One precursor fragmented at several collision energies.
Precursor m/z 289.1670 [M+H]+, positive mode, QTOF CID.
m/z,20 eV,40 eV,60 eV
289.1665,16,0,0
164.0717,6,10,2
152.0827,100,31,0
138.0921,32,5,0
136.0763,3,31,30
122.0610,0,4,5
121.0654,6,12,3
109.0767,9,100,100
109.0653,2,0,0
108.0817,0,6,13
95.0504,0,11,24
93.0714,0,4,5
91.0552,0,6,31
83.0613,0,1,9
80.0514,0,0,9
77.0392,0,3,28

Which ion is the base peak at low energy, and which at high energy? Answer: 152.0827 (C7H10N3O+) and 109.0767 (C6H9N2+), respectively.
Dominant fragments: 152.0827 C7H10N3O+; 138.0921 C8H12NO+; 136.0763 C8H10NO+; 121.0654 C8H9O+; 109.0767 C6H9N2+; 108.0817 C7H10N+; 95.0504 C6H7O+; 91.0552 C7H7+. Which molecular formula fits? C15H20N4O2. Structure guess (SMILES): Cn1ccc(CCNC(=O)N2CCCc3occc3C2)n1.
